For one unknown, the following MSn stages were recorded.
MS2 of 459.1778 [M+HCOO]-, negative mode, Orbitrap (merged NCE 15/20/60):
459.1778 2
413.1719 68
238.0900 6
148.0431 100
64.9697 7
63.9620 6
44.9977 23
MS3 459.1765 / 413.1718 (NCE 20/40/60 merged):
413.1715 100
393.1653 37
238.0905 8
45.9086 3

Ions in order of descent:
C21H29F2N2O5S-, minus CH2O2 gives C20H27F2N2O3S-
What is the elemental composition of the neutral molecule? C20H28F2N2O3S
2D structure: Cc1ccc(S(=O)(=O)N2CCCCC2)cc1C(=O)NCC1CCC(F)(F)CC1
